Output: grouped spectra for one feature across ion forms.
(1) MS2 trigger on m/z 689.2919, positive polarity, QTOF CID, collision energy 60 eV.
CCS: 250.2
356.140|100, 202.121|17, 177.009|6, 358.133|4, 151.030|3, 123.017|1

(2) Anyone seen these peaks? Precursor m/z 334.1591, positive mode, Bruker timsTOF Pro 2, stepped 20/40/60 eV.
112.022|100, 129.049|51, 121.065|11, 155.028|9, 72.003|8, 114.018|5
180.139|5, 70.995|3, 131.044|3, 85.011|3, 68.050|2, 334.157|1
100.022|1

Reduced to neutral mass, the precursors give 333.1513 from 689.2919 as [2M+Na]+, 333.1518 from 334.1591 as [M+H]+.
Question: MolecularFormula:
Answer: C17H23N3O2S
Question: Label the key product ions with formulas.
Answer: from the [2M+Na]+ precursor, 356.140 C17H23N3NaO2S+; 202.121 C11H17NNaO+; 177.009 C6H6N2NaOS+
Question: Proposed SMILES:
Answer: COc1ccc(CCC(C)NC(=O)NCc2nc(C)cs2)cc1
